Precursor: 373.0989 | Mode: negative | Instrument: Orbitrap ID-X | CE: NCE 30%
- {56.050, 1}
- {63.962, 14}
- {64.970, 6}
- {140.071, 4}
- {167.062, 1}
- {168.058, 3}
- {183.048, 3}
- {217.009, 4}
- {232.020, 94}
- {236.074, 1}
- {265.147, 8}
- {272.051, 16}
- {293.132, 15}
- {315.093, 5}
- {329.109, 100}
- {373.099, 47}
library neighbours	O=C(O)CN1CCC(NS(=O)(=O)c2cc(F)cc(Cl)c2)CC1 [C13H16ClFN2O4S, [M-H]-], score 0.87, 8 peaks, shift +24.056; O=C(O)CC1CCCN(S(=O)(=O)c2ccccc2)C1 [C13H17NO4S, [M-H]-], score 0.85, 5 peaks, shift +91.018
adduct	[M-H]-
neutral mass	374.1067
candidate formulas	C16H23ClN2O4S (-1.4 ppm), C13H21ClF2N2O6 (+1.5 ppm), C23H19O3P (-2.7 ppm), C13H18N4O9 (-3.2 ppm), C17H18F4N2OS (-3.8 ppm); 67 CHNOPSFCl formulas within 5 ppm
formula	C16H23ClN2O4S
smiles	CC(C)c1ccc(Cl)c(S(=O)(=O)NC2CCN(CC(=O)O)CC2)c1
